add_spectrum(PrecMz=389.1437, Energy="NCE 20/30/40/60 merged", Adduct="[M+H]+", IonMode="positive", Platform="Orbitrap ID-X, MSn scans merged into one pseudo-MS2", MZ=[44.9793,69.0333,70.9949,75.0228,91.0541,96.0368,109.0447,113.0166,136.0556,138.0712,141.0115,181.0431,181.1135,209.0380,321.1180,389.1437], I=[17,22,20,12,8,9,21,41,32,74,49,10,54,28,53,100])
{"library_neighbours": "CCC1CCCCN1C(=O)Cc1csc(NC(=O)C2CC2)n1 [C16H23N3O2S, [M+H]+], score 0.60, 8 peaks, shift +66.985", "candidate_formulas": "C23H26Cl2O (+0.9 ppm), C19H21FN4O2S (-1.3 ppm), C14H16N10O4 (+2.1 ppm); 66 CHNOPSFCl formulas within 5 ppm", "formula": "C19H21FN4O2S", "precursor_ion": "C19H22FN4O2S+", "smiles": "O=C(Nc1nc(CC(=O)N2CCN(c3ccc(F)cc3)CC2)cs1)C1CC1"}
